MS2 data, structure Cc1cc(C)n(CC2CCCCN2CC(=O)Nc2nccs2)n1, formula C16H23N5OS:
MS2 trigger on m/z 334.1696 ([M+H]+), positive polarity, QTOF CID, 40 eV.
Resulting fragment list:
abundant: 110.097, 138.092
less abundant: 82.065, 98.097, 126.092, 206.165, 238.101
low abundance: 101.018
Collision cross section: 178.5
